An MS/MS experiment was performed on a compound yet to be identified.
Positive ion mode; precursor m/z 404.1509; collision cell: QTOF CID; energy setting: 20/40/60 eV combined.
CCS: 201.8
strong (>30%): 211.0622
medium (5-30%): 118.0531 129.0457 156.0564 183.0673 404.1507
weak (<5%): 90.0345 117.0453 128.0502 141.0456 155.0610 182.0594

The [M+H]+ assignment implies a neutral mass of 404.1509 - 1.0073 = 403.1436 Da.
Elemental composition C17H21N7O3S (+2.4 ppm, RDBE 11), picked from 125 formulas within 10 ppm.
Here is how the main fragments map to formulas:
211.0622 C11H7N4O+, loss of C6H15N3O2S
183.0673 C10H7N4+, loss of C7H15N3O3S
156.0564 C9H6N3+, loss of C8H16N4O3S
Substructure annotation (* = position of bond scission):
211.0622 *C(=O)c1ccc(-n2ncc(C#N)c2N)cc1
183.0673 *c1ccc(-n2ncc(C#N)c2N)cc1
156.0564 *c1ccc(-n2ncc(*)c2N)cc1
The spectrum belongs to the C17H21N7O3S compound CN(C)S(=O)(=O)N1CCN(C(=O)c2ccc(-n3ncc(C#N)c3N)cc2)CC1.
